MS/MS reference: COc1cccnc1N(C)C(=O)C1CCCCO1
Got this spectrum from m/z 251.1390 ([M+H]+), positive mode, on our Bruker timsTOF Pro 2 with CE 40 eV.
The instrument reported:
m/e       RA        ion
=============================
85.0656   0.38      C5H9O+
124.0637  1.00      C6H8N2O+
135.0560  0.27      C7H7N2O+
139.0871  0.87      C7H11N2O+
164.0586  0.57      C8H8N2O2+
177.0665  0.57      C9H9N2O2+
179.0820  0.31      C9H11N2O2+
191.0824  0.55      C10H11N2O2+
